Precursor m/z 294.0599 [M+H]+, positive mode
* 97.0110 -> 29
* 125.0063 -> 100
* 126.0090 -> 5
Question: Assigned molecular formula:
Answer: C14H12FNO3S
Question: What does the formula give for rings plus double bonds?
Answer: 9
Question: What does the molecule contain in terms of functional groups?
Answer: carboxylic acid, amide, benzene ring, thiophene, aryl fluoride
Question: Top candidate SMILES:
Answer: Cc1ccsc1C(=O)NC(C(=O)O)c1ccccc1F
Question: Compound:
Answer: 2-(2-fluorophenyl)-2-[(3-methylthiophen-2-yl)formamido]acetic acid
Question: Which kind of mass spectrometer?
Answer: Bruker timsTOF Pro 2
Question: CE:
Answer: 60 eV
Question: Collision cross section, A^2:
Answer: 160.1
